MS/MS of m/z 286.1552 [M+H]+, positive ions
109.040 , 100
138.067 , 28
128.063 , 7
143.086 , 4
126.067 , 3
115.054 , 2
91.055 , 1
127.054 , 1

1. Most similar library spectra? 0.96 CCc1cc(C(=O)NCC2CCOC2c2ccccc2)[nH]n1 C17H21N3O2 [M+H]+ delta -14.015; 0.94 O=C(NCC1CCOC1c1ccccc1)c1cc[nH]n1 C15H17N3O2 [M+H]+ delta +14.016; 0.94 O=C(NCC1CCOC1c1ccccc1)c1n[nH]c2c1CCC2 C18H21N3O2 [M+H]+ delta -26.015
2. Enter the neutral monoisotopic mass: 285.1477
3. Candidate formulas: C7H21FN7O2P (+0.3 ppm), C16H19N3O2 (+0.7 ppm), C11H25FNO4P (-9.1 ppm); 22 CHNOPSFCl formulas within 10 ppm
4. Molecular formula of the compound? C16H19N3O2
5. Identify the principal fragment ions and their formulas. 138.067 C6H8N3O+, 128.063 C10H8+, 109.040 C5H5N2O+
6. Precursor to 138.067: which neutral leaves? C10H12O
7. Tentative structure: Cc1cc(C(=O)NCC2CCOC2c2ccccc2)[nH]n1
8. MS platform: Bruker timsTOF Pro 2
9. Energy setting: 20/40/60 eV combined
10. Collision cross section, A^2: 168.1
